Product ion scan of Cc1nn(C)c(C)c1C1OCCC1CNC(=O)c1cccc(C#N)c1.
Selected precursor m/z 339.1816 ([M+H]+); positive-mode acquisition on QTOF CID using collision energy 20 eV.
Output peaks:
strong (>30%): 83.0495 111.0922 193.1344 229.0978 339.1826
medium (5-30%): 181.1345
weak (<5%): 130.0297 159.0559 165.1391
